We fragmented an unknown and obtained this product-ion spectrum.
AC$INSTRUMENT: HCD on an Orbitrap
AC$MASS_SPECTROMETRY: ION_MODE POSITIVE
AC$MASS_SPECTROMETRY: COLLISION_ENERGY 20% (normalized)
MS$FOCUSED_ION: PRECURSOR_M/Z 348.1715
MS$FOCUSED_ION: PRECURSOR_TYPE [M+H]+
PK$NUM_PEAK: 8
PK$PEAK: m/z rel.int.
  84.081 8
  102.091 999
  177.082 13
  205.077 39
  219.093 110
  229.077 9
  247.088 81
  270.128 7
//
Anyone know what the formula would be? C18H22FN3O3. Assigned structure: CC(=O)NC(Cc1c[nH]c2cc(F)ccc12)C(=O)N1CCC(CO)C1.
